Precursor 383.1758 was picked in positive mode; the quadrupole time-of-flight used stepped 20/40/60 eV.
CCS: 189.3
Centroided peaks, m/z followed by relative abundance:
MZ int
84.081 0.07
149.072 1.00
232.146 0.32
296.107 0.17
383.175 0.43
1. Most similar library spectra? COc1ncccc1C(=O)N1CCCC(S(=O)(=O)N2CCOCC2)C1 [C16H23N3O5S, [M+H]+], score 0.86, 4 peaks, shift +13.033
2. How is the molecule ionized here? [M+H]+
3. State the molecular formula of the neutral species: C17H26N4O4S
4. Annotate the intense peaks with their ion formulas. 296.107 C13H18N3O3S+, 232.146 C13H18N3O+, 149.072 C8H9N2O+
5. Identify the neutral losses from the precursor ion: C4H9NO (morpholine) to 296.107
6. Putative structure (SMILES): O=C(c1[nH]nc2c1CCCC2)N1CCCC(S(=O)(=O)N2CCOCC2)C1
